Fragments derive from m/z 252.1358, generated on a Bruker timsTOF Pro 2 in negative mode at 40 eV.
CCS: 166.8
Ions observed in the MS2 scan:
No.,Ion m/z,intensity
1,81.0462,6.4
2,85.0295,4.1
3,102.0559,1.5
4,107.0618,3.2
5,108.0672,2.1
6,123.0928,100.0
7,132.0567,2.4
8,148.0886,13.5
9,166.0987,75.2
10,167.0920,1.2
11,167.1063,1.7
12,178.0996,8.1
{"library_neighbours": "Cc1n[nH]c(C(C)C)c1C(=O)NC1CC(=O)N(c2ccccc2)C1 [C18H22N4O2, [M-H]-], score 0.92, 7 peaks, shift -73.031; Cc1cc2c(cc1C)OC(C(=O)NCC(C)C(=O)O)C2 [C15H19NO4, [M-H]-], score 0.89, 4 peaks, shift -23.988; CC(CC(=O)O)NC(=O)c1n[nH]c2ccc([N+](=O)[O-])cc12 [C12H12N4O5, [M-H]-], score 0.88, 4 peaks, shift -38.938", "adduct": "[M-H]-", "neutral_mass": "253.1426", "formula": "C12H19N3O3", "fragments": "178.0996 C9H12N3O-; 166.0987 C8H12N3O-; 148.0886 C8H10N3-; 123.0928 C7H11N2-; 107.0618 C6H7N2-; 85.0295 C4H5O2-", "smiles": "CC(CNC(=O)c1cc(C(C)(C)C)n[nH]1)C(=O)O"}
